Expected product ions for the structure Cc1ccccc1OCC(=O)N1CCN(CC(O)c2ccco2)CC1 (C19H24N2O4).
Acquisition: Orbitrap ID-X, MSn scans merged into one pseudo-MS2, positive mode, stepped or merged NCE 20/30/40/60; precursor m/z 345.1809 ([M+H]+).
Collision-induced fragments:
44.049	11
55.018	25
95.049	10
97.076	96
108.057	14
112.075	11
136.076	33
139.086	17
177.102	19
178.110	37
179.118	53
327.170	100
